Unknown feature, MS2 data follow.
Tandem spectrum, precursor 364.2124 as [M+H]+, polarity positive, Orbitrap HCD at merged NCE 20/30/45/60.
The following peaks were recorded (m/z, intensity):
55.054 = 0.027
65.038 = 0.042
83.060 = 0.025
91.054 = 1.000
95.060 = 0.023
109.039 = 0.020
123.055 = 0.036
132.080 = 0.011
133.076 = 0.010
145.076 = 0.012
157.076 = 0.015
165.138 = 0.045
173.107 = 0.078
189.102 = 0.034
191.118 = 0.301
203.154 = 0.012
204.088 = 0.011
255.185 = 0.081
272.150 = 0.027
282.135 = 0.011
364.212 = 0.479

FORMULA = C21H25N5O
SMILES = n1(Cc2ccccc2)cc(NC(=O)c2cn(C)nc2C2CCCCC2)cn1
